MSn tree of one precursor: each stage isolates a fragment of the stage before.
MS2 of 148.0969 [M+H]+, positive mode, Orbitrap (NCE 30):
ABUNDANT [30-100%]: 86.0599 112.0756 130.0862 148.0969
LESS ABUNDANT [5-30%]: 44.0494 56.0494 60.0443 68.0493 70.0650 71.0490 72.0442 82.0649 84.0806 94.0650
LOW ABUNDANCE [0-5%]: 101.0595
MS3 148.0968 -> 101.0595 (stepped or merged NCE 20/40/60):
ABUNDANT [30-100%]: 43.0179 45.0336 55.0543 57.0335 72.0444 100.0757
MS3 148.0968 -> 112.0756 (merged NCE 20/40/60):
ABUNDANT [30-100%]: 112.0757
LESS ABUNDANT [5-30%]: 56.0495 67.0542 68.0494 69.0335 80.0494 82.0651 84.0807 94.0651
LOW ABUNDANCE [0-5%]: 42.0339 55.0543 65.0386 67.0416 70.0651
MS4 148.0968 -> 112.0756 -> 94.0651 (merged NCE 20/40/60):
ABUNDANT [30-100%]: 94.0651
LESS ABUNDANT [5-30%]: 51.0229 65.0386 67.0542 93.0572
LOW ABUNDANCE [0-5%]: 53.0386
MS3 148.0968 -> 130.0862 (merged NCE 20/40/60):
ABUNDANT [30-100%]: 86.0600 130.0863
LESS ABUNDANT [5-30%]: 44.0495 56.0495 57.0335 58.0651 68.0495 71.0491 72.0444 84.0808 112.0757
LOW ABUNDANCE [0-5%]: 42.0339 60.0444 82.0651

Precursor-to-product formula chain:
C6H14NO3+ -(CH5NO)-> C5H9O2+
C6H14NO3+ -(H4O2)-> C6H10NO+ -(H2O)-> C6H8N+
C6H14NO3+ -(H2O)-> C6H12NO2+
Question: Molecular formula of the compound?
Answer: C6H13NO3
Question: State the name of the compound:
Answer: Fagomine
Question: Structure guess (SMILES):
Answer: OCC1NCCC(O)C1O
Question: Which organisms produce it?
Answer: Morus alba, Castanospermum australe, among others
